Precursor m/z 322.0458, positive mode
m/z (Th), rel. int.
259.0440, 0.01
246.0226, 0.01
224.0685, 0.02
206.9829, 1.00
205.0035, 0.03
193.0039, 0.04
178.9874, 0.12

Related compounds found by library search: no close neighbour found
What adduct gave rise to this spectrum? [M+H]+
Theoretical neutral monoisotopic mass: 321.0380
Formulas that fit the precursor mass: C16H7N3O5 (-0.1 ppm), C9H17Cl2NO7 (+1.0 ppm), C13H11ClF3NO3 (+1.8 ppm), C14H12NO6P (-5.3 ppm), C15H10F2NO3P (+5.9 ppm); 84 CHNOPSFCl formulas within 10 ppm
Best-fit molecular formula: C13H11ClF3NO3
Give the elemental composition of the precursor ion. C13H12ClF3NO3+
What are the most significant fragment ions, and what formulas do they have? 206.9829 C8H3ClF3O+, 178.9874 C7H3ClF3+
What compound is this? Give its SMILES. O=C(NC1CC(C(=O)O)C1)c1cc(C(F)(F)F)ccc1Cl
Which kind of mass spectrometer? Bruker timsTOF Pro 2
Collision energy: 40 eV
CCS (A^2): 239.5
